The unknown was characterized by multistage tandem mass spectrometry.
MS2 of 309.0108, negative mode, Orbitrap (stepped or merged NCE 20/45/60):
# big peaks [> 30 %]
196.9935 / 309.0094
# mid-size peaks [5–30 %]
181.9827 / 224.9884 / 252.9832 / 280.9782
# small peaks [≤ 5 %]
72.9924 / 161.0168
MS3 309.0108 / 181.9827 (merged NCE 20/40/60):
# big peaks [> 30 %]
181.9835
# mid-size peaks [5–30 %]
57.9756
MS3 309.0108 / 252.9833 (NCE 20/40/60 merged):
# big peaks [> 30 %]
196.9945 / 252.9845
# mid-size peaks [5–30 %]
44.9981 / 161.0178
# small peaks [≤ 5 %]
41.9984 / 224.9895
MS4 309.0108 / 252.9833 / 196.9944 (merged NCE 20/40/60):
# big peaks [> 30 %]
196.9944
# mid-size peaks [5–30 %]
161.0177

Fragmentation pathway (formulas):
C13H10ClN2O3S-, minus C5H5NO3 gives C8H5ClNS-
C13H10ClN2O3S-, minus C3H4O gives C10H6ClN2O2S-, minus C2O2 gives C8H6ClN2S-
Adduct	[M-H]-
Formula	C13H11ClN2O3S
Smiles	Cc1ccc(Cl)c2sc(NC(=O)C3=COCCO3)nc12
